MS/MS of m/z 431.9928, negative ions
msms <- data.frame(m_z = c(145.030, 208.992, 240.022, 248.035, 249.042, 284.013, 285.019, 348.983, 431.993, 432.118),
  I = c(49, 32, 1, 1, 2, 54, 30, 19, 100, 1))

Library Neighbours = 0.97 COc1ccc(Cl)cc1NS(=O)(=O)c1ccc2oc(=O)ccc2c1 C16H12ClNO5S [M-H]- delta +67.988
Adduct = [M-H]-
Candidate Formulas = C17H11ClF3NO5S (+0.5 ppm), C15H9FN7O2PS2 (+4.6 ppm), C13H11ClF3NO10 (-5.3 ppm); 283 CHNOPSFCl formulas within 10 ppm
Formula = C17H11ClF3NO5S
Smiles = O=c1ccc2cc(S(=O)(=O)Nc3cc(Cl)ccc3OCC(F)(F)F)ccc2o1
Instrument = Bruker timsTOF Pro 2
Collision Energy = 20/40/60 eV combined
Ccs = 188.3
